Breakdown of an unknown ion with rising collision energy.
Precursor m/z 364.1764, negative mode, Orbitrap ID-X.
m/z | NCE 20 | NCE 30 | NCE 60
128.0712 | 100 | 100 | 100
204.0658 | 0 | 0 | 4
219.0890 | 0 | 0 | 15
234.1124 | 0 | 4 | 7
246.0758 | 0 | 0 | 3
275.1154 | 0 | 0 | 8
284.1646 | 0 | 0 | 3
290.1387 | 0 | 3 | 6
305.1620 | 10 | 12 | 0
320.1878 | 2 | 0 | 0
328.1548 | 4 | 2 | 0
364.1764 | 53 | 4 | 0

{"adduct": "[M-H]-", "fragments": "305.1620 C17H23NO4-; 128.0712 C6H10NO2-", "formula": "C19H27NO6", "smiles": "CCC(C(=O)N1CCCCC1C(=O)O)c1cc(OC)c(OC)c(OC)c1"}
